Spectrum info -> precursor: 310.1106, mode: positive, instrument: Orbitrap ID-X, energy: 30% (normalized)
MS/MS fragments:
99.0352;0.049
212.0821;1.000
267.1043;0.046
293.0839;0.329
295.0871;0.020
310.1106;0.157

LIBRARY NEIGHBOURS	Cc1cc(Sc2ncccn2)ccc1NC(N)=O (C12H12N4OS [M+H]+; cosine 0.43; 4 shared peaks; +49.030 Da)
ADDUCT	[M+H]+
FORMULA	C16H12FN5O
FRAGMENTS	293.0839 C16H10FN4O+; 267.1043 C15H12FN4+; 212.0821 C12H10N3O+; 99.0352 C4H4FN2+
SMILES	CC1(c2ncncc2F)NC(=O)c2cc(-c3cn[nH]c3)ccc21
